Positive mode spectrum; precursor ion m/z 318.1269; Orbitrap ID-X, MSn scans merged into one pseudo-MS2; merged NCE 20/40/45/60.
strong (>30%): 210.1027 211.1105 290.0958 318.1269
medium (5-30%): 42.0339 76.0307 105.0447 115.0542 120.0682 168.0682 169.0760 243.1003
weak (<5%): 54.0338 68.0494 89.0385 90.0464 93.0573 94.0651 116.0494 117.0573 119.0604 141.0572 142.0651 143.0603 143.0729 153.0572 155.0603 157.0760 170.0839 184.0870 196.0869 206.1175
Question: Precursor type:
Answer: [M+H]+
Question: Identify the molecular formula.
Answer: C16H19N3O2S
Question: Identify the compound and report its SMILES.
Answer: Cc1nc(Nc2ccc(S(C)(=O)=O)cc2)cc(C2CCC2)n1
